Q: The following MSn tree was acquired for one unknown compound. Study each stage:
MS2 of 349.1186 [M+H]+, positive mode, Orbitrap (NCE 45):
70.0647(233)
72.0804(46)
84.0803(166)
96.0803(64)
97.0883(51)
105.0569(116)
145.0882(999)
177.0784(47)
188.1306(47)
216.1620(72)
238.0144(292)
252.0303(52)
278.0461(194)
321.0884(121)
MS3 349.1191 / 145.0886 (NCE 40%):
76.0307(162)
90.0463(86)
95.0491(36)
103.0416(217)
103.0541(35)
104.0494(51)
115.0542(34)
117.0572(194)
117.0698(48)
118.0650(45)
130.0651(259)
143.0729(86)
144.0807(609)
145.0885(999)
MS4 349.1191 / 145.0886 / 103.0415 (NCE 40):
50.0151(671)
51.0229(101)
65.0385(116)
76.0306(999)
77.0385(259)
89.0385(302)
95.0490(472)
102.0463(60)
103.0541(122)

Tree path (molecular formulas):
C15H20F3N2O2S+, minus C5H9F3NO2S gives C10H11N+, minus C3H6 gives C7H5N+
Formula: C15H19F3N2O2S
Smiles: O=S(=O)(c1ccc(N2CCC(N3CCCC3)C2)cc1)C(F)(F)F
